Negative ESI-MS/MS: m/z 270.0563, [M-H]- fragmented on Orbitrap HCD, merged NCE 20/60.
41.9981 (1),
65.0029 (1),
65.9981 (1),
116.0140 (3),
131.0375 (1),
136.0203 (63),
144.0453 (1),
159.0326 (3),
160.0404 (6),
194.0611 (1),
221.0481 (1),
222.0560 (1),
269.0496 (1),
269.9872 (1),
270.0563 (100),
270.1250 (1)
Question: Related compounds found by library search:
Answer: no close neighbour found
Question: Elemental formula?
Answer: C15H10FNO3
Question: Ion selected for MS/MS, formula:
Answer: C15H9FNO3-
Question: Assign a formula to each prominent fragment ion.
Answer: 160.0404 C9H6NO2-, 116.0140 C7H2NO-
Question: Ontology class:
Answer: Azoles / Oxazoles
Question: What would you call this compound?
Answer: Prinaberel
Question: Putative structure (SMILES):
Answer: c1(C=C)cc(O)cc2nc(-c3ccc(O)c(F)c3)oc12
